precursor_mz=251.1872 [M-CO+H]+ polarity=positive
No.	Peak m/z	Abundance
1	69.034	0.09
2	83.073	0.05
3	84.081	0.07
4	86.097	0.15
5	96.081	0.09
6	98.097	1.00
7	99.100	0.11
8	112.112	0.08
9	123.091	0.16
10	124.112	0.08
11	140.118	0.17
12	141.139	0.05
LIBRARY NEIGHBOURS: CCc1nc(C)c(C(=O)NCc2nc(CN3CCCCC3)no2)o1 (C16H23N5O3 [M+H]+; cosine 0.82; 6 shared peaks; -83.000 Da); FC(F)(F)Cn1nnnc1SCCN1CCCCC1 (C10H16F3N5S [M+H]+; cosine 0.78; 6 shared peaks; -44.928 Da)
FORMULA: C14H22N4O2
FRAGMENTS: 140.118 C7H14N3+; 123.091 C7H11N2+; 98.097 C6H12N+; 86.097 C5H12N+; 69.034 C4H5O+
SMILES: CCCC1(C)C(=O)NCCN1Cc1noc(C2CC2)n1
INSTRUMENT: Bruker timsTOF Pro 2
COLLISION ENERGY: 40 eV
CCS: 160.1
